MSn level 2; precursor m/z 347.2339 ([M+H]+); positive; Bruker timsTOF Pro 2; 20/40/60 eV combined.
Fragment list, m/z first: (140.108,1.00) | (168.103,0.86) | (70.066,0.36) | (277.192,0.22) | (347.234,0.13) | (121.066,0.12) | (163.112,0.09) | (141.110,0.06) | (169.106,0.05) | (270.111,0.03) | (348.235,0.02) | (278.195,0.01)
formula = C20H30N2O3
smiles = CCCC(=O)N1CCCC1C(=O)NCC(C)(C)c1ccc(OC)cc1
